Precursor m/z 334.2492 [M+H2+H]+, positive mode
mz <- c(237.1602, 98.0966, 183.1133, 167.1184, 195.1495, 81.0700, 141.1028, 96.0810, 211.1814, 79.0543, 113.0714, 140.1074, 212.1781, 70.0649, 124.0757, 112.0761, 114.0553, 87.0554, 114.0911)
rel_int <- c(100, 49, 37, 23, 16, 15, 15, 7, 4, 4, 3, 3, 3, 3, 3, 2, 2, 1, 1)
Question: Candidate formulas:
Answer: C19H29N3O2 (+0.9 ppm), C9H27F2N9O2 (+2.1 ppm), C18H34ClNO2 (-4.6 ppm), C15H25N9 (+9.0 ppm); 12 CHNOPSFCl formulas within 10 ppm
Question: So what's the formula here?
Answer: C19H29N3O2
Question: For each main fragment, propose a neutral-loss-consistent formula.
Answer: 237.1602 C13H21N2O2+, 195.1495 C11H19N2O+, 183.1133 C9H15N2O2+, 167.1184 C9H15N2O+, 98.0966 C6H12N+
Question: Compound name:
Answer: N-[2-methyl-2-(morpholin-4-yl)propyl]-2-[(1-phenylcyclopropyl)amino]acetamide
Question: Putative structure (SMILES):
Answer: C1COCCN1C(C)(C)CNC(=O)CNC1(c2ccccc2)CC1
Question: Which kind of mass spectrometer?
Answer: Bruker timsTOF Pro 2
Question: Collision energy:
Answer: 40 eV
Question: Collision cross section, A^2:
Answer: 183.7
